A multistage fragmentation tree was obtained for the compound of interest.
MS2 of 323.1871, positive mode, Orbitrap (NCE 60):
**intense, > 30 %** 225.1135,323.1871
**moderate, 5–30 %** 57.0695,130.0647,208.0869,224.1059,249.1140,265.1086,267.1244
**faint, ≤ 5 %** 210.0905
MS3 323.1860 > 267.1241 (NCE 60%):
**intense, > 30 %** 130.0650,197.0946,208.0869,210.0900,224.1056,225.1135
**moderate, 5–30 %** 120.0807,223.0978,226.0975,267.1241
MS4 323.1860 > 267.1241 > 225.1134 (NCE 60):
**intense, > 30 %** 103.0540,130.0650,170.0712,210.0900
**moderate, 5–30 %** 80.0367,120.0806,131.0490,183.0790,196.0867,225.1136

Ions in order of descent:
C19H23N4O+ -(C4H8)-> C15H15N4O+ -(C2H2O)-> C13H13N4+
ADDUCT	[M+H]+
FORMULA	C19H22N4O
SMILES	CC(C)(C)CC(=O)Nc1cccc(-c2nc3ncccn3c2C)c1
